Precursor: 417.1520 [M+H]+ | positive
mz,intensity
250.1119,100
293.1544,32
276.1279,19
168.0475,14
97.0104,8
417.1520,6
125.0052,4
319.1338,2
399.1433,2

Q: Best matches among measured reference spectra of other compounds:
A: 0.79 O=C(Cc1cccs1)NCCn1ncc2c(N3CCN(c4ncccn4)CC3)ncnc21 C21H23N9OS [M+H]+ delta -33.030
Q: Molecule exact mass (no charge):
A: 416.1453
Q: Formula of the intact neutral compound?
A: C19H24N6OS2
Q: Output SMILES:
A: CSc1nc(N2CCCCC2)c2cnn(CCNC(=O)Cc3cccs3)c2n1
Q: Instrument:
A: Orbitrap ID-X
Q: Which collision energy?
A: 45% (normalized)
